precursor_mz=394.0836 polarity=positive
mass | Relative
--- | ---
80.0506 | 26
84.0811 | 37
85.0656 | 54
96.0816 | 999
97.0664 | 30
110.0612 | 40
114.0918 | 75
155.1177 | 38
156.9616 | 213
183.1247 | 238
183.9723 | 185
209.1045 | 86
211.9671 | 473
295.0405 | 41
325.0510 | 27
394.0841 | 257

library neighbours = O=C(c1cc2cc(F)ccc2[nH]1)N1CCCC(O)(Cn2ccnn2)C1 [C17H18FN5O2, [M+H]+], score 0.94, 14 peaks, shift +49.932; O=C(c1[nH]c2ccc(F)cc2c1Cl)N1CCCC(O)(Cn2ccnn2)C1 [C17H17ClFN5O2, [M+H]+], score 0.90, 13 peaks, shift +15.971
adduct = [M+H]+
candidate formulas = C17H17Cl2N5O2 (+1.0 ppm), C13H21ClN5O3PS (-7.1 ppm), C9H18ClF2N7O4S (-8.7 ppm); 179 CHNOPSFCl formulas within 10 ppm
formula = C17H17Cl2N5O2
groups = amide, alcohol, benzene ring, indole, piperidine, aryl chloride
name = 1-(4,5-dichloro-1H-indole-2-carbonyl)-3-[(1H-1,2,3-triazol-1-yl)methyl]piperidin-3-ol
smiles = O=C(c1cc2c(Cl)c(Cl)ccc2[nH]1)N1CCCC(O)(Cn2ccnn2)C1
instrument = Bruker timsTOF Pro 2
collision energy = 20/40/60 eV combined
ccs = 192.2
